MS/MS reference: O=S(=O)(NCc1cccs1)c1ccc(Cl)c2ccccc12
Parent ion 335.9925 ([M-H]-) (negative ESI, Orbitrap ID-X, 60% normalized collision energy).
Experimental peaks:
56.9798 <0.03> 63.9618 <0.11>(O2S-) 64.9697 <0.52>(HO2S-) 82.9955 <1.00>(C4H3S-) 161.0155 <0.09> 177.0102 <0.03>
